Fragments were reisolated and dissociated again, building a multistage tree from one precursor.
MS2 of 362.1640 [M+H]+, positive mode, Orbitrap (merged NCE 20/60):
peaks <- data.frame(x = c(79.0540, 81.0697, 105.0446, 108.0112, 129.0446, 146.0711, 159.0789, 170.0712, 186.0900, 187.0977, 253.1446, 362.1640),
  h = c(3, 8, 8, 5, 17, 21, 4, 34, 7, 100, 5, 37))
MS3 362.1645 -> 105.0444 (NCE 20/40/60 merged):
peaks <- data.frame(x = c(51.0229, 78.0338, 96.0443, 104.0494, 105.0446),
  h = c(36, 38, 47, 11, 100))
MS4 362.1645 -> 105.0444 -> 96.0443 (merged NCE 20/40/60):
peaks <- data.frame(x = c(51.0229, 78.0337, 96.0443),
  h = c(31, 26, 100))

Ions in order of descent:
C17H24N5O2S+ -(C11H19N3O2S)-> C6H5N2+
- what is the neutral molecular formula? C17H23N5O2S
- Predicted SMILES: Cc1nc(NC2CCCC2CNS(C)(=O)=O)cc(-c2ccccn2)n1
